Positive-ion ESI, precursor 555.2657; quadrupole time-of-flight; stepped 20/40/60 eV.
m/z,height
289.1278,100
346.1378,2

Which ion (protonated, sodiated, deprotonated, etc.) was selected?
[2M+Na]+
Write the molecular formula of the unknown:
C12H18N4O3
Fragment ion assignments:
289.1278 C12H18N4NaO3+
